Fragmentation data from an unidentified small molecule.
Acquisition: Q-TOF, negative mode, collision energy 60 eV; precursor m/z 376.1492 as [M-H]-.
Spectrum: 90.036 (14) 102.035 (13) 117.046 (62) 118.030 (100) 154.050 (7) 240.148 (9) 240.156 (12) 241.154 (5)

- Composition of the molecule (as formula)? C22H23N3OS
- Connectivity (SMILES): N#Cc1ccccc1Sc1ccccc1C(=O)NC1CCN2CCCCC12
